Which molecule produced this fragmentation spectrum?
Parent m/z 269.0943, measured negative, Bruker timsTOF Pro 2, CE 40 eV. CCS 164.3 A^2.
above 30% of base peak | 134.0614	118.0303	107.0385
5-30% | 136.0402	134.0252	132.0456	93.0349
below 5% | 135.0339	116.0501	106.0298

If [M-H]- is correct, the neutral compound is 269.0943 + 1.0073 = 270.1016 Da.
Within 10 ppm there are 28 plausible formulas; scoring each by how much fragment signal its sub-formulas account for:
C12H15FN2O4 0.0 ppm, 100%
C8H14N8OS +1.7 ppm, 100%
C15H14N2O3 +4.2 ppm, 100%
C10H15ClN6O +7.4 ppm, 100%
Coverage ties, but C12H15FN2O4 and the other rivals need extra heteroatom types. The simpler C15H14N2O3 is right (+4.2 ppm; RDBE 10).
Peak-by-peak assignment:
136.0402 C7H6NO2-, loss of C8H7NO
134.0614 C8H8NO-, loss of C7H5NO2
134.0252 C7H4NO2-, loss of C8H9NO
132.0456 C8H6NO-, loss of C7H7NO2
118.0303 C7H4NO-, loss of C8H9NO2
107.0385 C6H5NO-, loss of C9H8NO2
93.0349 C6H5O-, loss of C9H8N2O2
Bond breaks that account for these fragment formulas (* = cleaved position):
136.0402 *C(=O)c1c[nH]c(=O)cc1C
134.0614 *N1CCOc2ccccc21
134.0252 *C(=O)c1c[nH]c(=O)cc1C
132.0456 *N1CCOc2ccccc21
Everything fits Cc1cc(=O)[nH]cc1C(=O)N1CCOc2ccccc21, a C15H14N2O3 molecule.
